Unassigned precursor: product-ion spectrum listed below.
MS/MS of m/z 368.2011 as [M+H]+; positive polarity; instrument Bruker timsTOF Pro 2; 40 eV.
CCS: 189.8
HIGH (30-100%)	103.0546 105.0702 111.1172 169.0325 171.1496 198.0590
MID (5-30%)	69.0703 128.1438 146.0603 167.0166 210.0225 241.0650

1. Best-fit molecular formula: C18H29N3O3S
2. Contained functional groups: sulfonamide, urea, benzene ring
3. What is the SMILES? CNS(=O)(=O)c1cccc(C(C)NC(=O)NC2CCC(C)(C)CC2)c1
